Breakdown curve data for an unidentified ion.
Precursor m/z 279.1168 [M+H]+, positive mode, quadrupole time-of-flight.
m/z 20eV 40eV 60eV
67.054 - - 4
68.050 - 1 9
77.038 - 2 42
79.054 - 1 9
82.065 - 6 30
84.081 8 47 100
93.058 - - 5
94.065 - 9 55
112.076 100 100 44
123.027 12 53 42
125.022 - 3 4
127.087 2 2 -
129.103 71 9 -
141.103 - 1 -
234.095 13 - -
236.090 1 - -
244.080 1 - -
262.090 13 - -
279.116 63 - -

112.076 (C6H10NO+) is most intense at low collision energy but is overtaken by 84.081 (C5H10N+) at high collision energy.
FRAGMENTS: 262.090 C14H16NO2S+; 234.095 C13H16NOS+; 129.103 C6H13N2O+; 123.027 C7H7S+; 112.076 C6H10NO+; 94.065 C6H8N+; 84.081 C5H10N+; 82.065 C5H8N+
FORMULA: C14H18N2O2S
SMILES: NC(=O)C1CCN(C(=O)CSc2ccccc2)CC1
